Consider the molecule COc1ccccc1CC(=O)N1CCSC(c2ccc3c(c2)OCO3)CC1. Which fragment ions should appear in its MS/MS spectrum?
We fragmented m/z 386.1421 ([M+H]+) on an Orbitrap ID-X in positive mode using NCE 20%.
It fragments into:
mz,intensity
90.037,6
131.049,17
149.060,3
161.060,100
178.086,10
204.102,7
238.090,51
386.142,7
